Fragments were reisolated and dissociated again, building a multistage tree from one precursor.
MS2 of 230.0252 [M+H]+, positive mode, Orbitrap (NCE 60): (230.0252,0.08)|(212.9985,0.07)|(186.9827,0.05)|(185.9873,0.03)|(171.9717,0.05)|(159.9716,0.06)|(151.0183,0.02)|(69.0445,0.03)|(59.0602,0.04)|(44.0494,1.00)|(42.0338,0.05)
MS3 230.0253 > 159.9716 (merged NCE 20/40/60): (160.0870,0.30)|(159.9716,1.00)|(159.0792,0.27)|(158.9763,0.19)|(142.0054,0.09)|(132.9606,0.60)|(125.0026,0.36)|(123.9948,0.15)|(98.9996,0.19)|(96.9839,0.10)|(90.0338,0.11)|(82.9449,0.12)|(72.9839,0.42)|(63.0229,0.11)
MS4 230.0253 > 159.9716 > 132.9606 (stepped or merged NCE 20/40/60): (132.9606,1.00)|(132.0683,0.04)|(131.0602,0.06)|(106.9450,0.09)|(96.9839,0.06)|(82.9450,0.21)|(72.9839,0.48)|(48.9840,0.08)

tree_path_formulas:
C9H10Cl2N3+ -(C3H6N2)-> C6H4Cl2N+ -(CHN)-> C5H3Cl2+
{"formula": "C9H9Cl2N3", "name": "clonidine", "smiles": "Clc1cccc(Cl)c1NC1=NCCN1"}
